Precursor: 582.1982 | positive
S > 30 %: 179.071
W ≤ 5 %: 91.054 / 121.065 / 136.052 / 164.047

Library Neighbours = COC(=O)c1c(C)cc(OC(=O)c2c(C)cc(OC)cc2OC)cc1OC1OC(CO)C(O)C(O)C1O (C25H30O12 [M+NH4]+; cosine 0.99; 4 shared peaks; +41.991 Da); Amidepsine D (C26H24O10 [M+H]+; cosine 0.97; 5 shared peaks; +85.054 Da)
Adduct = [M+H]+
Formula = C30H31NO11
Class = Phenylpropanoids and polyketides / Depsides and depsidones
Smiles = Cc1cc(OC)cc(OC)c1C(=O)Oc1cc(C)c(C(=O)Oc2cc(C)c(C(=O)NC(C)C(=O)O)c(O)c2)c(OC)c1
Name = Amidepsine E
Instrument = Orbitrap ID-X
Collision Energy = NCE 60
